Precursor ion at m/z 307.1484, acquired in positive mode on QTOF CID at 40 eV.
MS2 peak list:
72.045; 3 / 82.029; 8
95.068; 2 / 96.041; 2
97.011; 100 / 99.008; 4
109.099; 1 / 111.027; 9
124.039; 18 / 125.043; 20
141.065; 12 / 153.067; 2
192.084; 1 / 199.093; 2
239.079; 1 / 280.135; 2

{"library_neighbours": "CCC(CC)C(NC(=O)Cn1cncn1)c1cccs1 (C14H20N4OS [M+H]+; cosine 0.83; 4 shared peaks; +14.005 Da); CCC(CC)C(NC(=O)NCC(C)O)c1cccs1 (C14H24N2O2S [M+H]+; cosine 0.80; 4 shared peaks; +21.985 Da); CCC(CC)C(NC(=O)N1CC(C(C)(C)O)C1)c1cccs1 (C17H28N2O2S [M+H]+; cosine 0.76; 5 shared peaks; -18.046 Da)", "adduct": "[M+H]+", "formula": "C16H22N2O2S", "fragments": "141.065 C6H9N2O2+, 124.039 C6H6NO2+, 97.011 C5H5S+", "rdbe": "7", "name": "N-[2-ethyl-1-(thiophen-2-yl)butyl]-3,5-dimethyl-1,2-oxazole-4-carboxamide", "smiles": "CCC(CC)C(NC(=O)c1c(C)noc1C)c1cccs1"}
